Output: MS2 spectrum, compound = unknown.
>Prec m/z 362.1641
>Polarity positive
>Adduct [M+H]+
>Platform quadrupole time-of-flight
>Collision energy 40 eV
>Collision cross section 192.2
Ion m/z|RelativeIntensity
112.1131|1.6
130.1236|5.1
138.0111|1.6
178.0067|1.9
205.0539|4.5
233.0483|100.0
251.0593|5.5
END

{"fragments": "233.0483 C12H10ClN2O+, 205.0539 C11H10ClN2+, 130.1236 C7H16NO+", "formula": "C19H24ClN3O2", "smiles": "CCc1[nH]c(-c2ccc(Cl)cc2)nc1C(=O)N1CCC(CO)CC1C", "name": "[(2S,4S)-1-[2-(4-chlorophenyl)-5-ethyl-1H-imidazole-4-carbonyl]-2-methylpiperidin-4-yl]methanol"}
